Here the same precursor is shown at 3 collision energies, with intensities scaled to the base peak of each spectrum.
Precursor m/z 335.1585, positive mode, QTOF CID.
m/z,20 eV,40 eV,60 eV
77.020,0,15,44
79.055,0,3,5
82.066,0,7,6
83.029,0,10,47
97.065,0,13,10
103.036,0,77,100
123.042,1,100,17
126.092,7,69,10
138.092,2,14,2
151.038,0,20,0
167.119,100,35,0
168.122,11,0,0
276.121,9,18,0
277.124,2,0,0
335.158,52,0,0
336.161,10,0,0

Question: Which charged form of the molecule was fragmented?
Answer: [M+H]+
Question: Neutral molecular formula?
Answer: C15H21F3N2O3
Question: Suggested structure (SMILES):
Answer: CNC(=O)C12CCOCC1CN(C(=O)C1(C(F)(F)F)CCC1)C2
